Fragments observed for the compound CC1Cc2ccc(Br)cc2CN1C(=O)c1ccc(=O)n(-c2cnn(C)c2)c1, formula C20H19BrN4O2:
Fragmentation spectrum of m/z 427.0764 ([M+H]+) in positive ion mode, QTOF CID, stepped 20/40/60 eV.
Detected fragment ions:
m/z (Th) | Abundance (%) | Ion
:-: | :-: | :-:
122.072 | 4 | 
130.078 | 10 | C10H10+
150.067 | 14 | 
176.083 | 7 | C9H10N3O+
202.062 | 11 | C10H8N3O2+
204.077 | 49 | C10H10N3O2+
224.007 | 15 | C10H11BrN+
427.077 | 100 | C20H20BrN4O2+
CCS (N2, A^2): 195.5
